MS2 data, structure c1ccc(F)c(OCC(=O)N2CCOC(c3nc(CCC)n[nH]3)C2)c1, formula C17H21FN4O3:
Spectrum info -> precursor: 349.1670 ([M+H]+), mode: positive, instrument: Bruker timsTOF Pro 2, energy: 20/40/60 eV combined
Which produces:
{85.053;0.08 97.046;0.08[C6H6F+] 125.041;0.11[C7H6FO+] 138.104;0.22 140.083;0.12 153.114;0.18 196.078;0.13[C10H11FNO2+] 349.168;1.00[C17H22FN4O3+]}
